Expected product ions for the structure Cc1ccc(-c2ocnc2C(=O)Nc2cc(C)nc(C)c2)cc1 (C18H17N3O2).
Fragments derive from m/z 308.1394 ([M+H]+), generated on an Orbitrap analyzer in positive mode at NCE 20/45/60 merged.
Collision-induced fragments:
(103.0542;18) (107.0730;6) [C7H9N+] (119.0492;14) (123.0917;11) [C7H11N2+] (124.0757;51) (130.0652;34) [C9H8N+] (149.0710;56) [C8H9N2O+] (160.0758;5) [C10H10NO+] (176.0708;17) (251.1421;4) (308.1396;100) [C18H18N3O2+]
